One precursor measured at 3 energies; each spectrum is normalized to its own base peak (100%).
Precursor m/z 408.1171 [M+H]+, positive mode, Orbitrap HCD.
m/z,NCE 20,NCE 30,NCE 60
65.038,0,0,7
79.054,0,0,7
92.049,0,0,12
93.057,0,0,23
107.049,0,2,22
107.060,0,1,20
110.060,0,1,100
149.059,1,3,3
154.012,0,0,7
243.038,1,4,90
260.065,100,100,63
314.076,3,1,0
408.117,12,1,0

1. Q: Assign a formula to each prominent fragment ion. 260.065 C13H11FN3S+; 243.038 C13H8FN2S+; 107.060 C6H7N2+; 107.049 C7H7O+; 93.057 C6H7N+; 92.049 C6H6N+
2. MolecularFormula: C22H18FN3O2S
3. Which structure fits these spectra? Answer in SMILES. O=C(CCOc1ccccc1)N(Cc1ccccn1)c1nc2c(F)cccc2s1
